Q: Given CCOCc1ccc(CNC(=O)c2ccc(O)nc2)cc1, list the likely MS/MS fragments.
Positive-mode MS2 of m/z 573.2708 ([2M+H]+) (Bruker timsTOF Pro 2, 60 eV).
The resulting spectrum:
peaks = [(91.055, 6), (93.070, 6), (103.055, 9), (120.081, 57), (121.067, 8), (122.024, 100), (149.093, 5)]
Ion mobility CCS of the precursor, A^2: 236.4
